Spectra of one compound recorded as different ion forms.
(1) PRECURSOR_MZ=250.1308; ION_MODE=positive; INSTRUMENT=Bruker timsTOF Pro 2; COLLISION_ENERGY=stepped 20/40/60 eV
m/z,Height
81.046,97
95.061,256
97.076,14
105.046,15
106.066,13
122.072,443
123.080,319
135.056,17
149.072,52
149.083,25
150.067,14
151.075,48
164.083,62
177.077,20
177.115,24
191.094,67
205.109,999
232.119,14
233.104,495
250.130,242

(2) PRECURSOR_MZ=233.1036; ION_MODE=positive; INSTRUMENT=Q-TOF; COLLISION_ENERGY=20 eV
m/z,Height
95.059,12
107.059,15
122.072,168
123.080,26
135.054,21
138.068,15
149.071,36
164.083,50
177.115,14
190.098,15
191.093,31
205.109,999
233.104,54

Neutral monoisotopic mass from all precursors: 249.1235 from 250.1308 as [M+H]+; 249.1229 from 233.1036 as [M+H-NH3]+.
formula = C11H15N5O2
fragments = from the [M+H]+ precursor, 233.104 C11H13N4O2+, 205.109 C10H13N4O+, 122.072 C6H8N3+, 95.061 C5H7N2+, 81.046 C4H5N2+
smiles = CNc1nc(C)cc(C(=O)NC2(C(N)=O)CC2)n1
name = N-(1-carbamoylcyclopropyl)-6-methyl-2-(methylamino)pyrimidine-4-carboxamide
